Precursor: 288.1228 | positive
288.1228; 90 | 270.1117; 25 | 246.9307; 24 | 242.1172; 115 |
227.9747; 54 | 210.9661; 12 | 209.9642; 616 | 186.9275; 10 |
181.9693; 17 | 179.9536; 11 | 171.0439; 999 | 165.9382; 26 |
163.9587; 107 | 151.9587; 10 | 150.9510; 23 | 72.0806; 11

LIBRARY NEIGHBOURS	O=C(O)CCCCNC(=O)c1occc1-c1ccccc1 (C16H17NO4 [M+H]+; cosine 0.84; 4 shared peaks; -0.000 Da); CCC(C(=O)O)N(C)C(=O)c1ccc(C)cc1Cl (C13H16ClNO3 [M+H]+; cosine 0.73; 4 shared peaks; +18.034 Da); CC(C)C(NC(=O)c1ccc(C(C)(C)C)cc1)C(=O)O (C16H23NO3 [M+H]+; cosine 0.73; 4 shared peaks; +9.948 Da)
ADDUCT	[M+H]+
NEUTRAL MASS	287.1158
FORMULA	C16H17NO4
PRECURSOR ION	C16H18NO4+
RDBE	9
INSTRUMENT	Orbitrap ID-X
COLLISION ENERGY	NCE 15
